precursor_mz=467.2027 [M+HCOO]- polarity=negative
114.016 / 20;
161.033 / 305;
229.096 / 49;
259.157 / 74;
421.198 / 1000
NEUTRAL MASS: 422.2042
CANDIDATE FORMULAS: C22H28F6O (+0.1 ppm), C20H25F3N6O (+0.7 ppm), C24H29F3O3 (-5.6 ppm), C22H28F2N2O4 (+6.6 ppm), C14H30F4N6O2S (-10.0 ppm); 121 CHNOPSFCl formulas within 10 ppm
FORMULA: C20H25F3N6O
FRAGMENTS: 421.198 C20H24F3N6O-, 259.157 C14H19N4O-, 229.096 C11H12F3N2-, 161.033 C6H4F3N2-
GROUPS: amide, pyridine, piperidine, trifluoromethyl
SMILES: O=C(NCc1nnc2n1CCCCC2)C1CCN(c2ccc(C(F)(F)F)cn2)CC1
INSTRUMENT: Bruker timsTOF Pro 2
COLLISION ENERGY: 20/40/60 eV combined
CCS: 215.9
